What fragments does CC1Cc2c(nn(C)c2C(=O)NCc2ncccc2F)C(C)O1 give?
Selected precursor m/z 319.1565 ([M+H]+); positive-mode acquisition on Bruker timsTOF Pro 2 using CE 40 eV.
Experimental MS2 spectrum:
80.0503:30
94.0654:34 "C6H8N+"
110.0408:64 "C6H5FN+"
121.0766:83 "C7H9N2+"
149.0717:1000
175.0870:26 "C10H11N2O+"
193.0983:124 "C10H13N2O2+"
